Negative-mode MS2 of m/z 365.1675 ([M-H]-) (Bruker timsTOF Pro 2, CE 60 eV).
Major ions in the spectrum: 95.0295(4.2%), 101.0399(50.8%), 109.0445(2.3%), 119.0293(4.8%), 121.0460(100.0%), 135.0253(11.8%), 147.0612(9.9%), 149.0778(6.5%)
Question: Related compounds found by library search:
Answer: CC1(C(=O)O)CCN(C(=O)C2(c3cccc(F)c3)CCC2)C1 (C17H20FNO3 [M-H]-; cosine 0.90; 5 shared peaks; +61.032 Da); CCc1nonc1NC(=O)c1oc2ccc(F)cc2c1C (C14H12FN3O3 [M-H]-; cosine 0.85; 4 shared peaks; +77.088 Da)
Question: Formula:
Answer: C22H23FN2O2
Question: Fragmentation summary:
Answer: 149.0778 C10H10F-; 147.0612 C10H8F-; 135.0253 C8H4FO-; 121.0460 C8H6F-; 101.0399 C8H5-
Question: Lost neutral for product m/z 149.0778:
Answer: C12H12N2O2
Question: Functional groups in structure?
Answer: amide, lactam, benzene ring, aryl fluoride
Question: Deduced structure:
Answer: O=C1CCCN1Cc1cccc(NC(=O)C2(c3cccc(F)c3)CCC2)c1
